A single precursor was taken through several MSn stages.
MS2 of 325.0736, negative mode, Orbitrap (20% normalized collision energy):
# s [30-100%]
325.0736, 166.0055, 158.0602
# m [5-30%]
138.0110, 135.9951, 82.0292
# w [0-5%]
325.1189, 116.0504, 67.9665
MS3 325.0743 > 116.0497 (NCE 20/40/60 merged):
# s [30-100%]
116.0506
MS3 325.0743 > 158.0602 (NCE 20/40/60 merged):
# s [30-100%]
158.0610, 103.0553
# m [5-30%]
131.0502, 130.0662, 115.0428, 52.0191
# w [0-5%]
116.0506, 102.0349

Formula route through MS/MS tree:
C18H14ClN2O2- -(C10H8ClNO2)-> C8H6N-
C18H14ClN2O2- -(C8H6ClNO)-> C10H8NO-
Adduct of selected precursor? [M-H]-. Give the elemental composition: C18H15ClN2O2. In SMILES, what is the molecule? Cc1onc(-c2ccccc2)c1C(=O)NCc1ccc(Cl)cc1.
